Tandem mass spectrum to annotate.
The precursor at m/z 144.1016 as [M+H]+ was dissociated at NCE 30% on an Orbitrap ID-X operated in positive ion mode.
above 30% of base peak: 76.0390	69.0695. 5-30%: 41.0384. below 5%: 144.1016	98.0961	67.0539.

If [M+H]+ is correct, the neutral compound is 144.1016 - 1.0073 = 143.0943 Da.
Lone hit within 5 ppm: C7H13NO2; error -2.1 ppm; RDBE 2.
Reading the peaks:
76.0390 C2H6NO2+, loss of C5H8
69.0695 C5H9+, loss of glycine (C2H5NO2)
41.0384 C3H5+, loss of C4H9NO2
Product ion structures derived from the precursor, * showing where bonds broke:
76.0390 *NCC(=O)O
69.0695 *C1CCCC1
These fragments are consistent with 2-(cyclopentylamino)acetic acid, C7H13NO2 (O=C(O)CNC1CCCC1).
